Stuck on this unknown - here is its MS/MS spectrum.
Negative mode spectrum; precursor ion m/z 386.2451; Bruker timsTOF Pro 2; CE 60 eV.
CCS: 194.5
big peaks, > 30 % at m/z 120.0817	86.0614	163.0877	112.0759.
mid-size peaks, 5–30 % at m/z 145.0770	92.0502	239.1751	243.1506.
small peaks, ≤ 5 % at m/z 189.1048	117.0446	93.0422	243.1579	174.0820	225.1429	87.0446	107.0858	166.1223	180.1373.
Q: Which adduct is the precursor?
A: [M-H]-
Q: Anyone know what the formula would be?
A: C22H33N3O3
Q: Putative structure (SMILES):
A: CC(C)C(=O)NC1CCOC2(CCN(C(=O)c3cc4c([nH]3)CCCC4)CC2)C1
